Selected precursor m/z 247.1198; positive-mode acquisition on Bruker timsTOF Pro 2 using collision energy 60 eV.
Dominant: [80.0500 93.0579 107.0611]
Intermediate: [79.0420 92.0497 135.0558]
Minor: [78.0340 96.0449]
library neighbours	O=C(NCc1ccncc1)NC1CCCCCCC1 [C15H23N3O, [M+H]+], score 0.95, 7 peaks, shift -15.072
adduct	[M+H]+
candidate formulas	C10H19N2O3P (-3.3 ppm), C12H14N4O2 (+3.4 ppm), C11H19ClN2O2 (-4.0 ppm), C12H22OS2 (+5.3 ppm), C7H15ClN8 (+6.9 ppm); 11 CHNOPSFCl formulas within 10 ppm
formula	C12H14N4O2
groups	urea, pyridine
smiles	Cc1cc(CNC(=O)NCc2ccncc2)on1
